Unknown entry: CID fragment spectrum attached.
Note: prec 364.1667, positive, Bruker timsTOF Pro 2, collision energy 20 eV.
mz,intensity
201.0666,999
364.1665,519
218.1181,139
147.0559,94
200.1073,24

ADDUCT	[M+H]+
FORMULA	C21H21N3O3
NAME	N-(2,2-dimethyl-2,3-dihydro-1-benzofuran-7-yl)-3-(4-oxo-3,4-dihydroquinazolin-3-yl)propanamide
SMILES	CC1(C)Cc2cccc(NC(=O)CCn3cnc4ccccc4c3=O)c2O1
